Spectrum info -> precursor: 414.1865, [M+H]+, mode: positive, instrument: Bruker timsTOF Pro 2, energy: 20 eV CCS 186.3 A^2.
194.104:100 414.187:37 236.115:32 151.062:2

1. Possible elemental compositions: C17H22F3N7O2 (+1.2 ppm), C14H23F4N7O3 (-1.5 ppm), C22H25ClFN5 (+2.4 ppm), C11H27ClF3N7O4 (+6.6 ppm); 109 CHNOPSFCl formulas within 10 ppm
2. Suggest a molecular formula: C17H22F3N7O2
3. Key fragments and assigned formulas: 236.115 C10H14N5O2+
4. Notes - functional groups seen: amide; morpholine; pyrazole; trifluoromethyl
5. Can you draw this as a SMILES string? Cc1nn(CC(F)(F)F)c(C)c1C1COCCN1C(=O)c1nc2n(n1)CCCN2
